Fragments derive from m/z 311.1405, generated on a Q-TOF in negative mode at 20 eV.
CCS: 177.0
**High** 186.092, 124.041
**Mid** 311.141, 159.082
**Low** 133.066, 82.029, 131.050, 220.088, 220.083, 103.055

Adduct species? [M-H]-. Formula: C18H20N2O3. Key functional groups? amide; benzene ring; furan. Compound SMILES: Cc1occc1C(=O)NC(Cc1ccccc1)C(=O)NC1CC1.
